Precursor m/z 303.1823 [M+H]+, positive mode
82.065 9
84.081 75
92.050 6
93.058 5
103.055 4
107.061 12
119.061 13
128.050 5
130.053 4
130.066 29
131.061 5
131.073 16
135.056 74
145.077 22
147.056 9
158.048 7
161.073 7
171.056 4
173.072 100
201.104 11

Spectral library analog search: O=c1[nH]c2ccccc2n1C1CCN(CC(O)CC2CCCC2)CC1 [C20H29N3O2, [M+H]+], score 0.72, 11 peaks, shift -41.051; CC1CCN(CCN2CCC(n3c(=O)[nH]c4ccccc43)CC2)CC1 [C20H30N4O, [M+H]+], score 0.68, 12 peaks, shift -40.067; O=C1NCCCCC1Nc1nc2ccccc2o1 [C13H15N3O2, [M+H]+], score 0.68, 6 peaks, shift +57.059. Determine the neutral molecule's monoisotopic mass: 302.1743. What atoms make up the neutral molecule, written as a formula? C16H22N4O2. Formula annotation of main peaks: 201.104 C12H13N2O+, 173.072 C10H9N2O+, 147.056 C8H7N2O+, 145.077 C9H9N2+, 135.056 C7H7N2O+, 119.061 C7H7N2+, 107.061 C6H7N2+, 84.081 C5H10N+. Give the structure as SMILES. CC(N)CC(=O)N1CCC(n2c(=O)[nH]c3ccccc32)CC1. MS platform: Bruker timsTOF Pro 2. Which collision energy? 60 eV. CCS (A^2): 169.8.
